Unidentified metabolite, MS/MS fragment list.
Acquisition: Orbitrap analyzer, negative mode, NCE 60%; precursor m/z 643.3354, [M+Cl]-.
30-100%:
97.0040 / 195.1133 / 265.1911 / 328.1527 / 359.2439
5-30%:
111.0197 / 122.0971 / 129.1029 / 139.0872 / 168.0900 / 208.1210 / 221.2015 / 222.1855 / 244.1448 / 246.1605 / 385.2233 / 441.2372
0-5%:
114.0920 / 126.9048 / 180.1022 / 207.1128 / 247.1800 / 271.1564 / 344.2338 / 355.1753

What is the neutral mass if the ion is [M+Cl]-? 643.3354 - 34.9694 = 608.3660 Da.
There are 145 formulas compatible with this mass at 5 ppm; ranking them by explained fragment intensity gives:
C31H47F3N6O3 -0.3 ppm, 99%
C35H50FN4O2P +0.8 ppm, 99%
C29H52N8O2S2 +0.9 ppm, 99%
C33H48N6O5 -4.3 ppm, 99%
Tied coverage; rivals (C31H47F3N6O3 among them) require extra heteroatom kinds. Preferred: C33H48N6O5, -4.3 ppm, RDBE 13.
Which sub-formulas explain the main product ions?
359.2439 C20H31N4O2-, loss of C13H17ClN2O3
246.1605 C14H20N3O-, loss of C19H28ClN3O4
244.1448 C14H18N3O-, loss of C19H30ClN3O4
222.1855 C14H24NO-, loss of C19H24ClN5O4
221.2015 C14H25N2-, loss of C19H23ClN4O5
139.0872 C7H11N2O-, loss of C26H37ClN4O4
129.1029 C6H13N2O-, loss of C27H35ClN4O4
122.0971 C8H12N-, loss of C25H36ClN5O5
111.0197 C4H3N2O2-, loss of C29H45ClN4O3
Portions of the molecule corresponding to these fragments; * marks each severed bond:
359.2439 *NC(C(=O)NCc1cccc(C(=O)N2CCC(CN)CC2)c1)C(C)CC
246.1605 *NCc1cccc(C(=O)N2CCC(CN)CC2)c1
244.1448 *NCc1cccc(C(=O)N2CCC(CN)CC2)c1
222.1855 *C(CC1CCCCC1)C(=O)NC(*)C(C)CC
So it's CCC(C)C(NC(=O)C(CC1CCCCC1)NC(=O)c1ccno1)C(=O)NCc1cccc(C(=O)N2CCC(CN)CC2)c1, which fits C33H48N6O5.
